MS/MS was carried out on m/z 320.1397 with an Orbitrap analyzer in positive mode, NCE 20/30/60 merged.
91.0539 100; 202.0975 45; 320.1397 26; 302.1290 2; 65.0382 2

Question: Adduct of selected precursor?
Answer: [M+H]+
Question: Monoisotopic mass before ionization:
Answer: 319.1321
Question: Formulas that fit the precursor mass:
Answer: C12H22F4NO2P (0.0 ppm), C19H17N3O2 (+1.1 ppm), C14H20F3N3S (-1.8 ppm), C16H18FN3O3 (-2.5 ppm), C11H21N5O4S (+3.1 ppm); 23 CHNOPSFCl formulas within 5 ppm
Question: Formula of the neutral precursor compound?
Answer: C19H17N3O2
Question: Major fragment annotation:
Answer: 202.0975 C11H12N3O+; 91.0539 C7H7+
Question: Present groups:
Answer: amide; benzene ring; pyrimidine
Question: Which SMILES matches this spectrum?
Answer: O=C(Cc1ccccc1)Nc1cc(OCc2ccccc2)ncn1
